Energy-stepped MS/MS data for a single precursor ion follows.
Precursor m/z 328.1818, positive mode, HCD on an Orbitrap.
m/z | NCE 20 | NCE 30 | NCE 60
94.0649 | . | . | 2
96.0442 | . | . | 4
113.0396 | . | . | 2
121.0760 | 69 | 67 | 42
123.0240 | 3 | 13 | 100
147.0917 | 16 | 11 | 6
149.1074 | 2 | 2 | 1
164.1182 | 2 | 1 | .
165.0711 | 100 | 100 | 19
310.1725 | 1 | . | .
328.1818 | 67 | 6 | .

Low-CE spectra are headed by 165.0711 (C10H10FO+); high-CE spectra are headed by 123.0240 (C7H4FO+).
Adduct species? [M+H]+
Determine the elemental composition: C19H22FN3O
Which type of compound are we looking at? Organic oxygen compounds > Organooxygen compounds > Carbonyl compounds
What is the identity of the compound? Azaperone
Best-matching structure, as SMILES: O=C(CCCN1CCN(c2ccccn2)CC1)c1ccc(F)cc1
